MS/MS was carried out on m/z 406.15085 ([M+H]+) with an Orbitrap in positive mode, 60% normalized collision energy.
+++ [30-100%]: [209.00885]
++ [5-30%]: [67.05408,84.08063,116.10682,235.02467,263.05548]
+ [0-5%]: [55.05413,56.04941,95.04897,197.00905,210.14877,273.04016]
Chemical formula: C18H23ClF3N3O2
Annotation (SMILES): C1C(OC)CCCN1C(=O)C1CCN(c2ncc(C(F)(F)F)cc2Cl)CC1
